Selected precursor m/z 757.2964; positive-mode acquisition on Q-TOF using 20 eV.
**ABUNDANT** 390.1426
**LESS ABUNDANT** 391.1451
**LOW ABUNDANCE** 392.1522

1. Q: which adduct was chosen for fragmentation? [2M+Na]+
2. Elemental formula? C20H21N3O4
